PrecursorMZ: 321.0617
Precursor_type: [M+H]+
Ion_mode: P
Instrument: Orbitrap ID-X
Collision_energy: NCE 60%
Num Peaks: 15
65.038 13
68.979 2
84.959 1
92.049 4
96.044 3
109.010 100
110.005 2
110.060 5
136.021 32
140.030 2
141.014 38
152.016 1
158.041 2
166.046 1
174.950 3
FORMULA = C14H10F2N4OS
SMILES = O=C(NCc1cn(-c2ccsc2)nn1)c1c(F)cccc1F
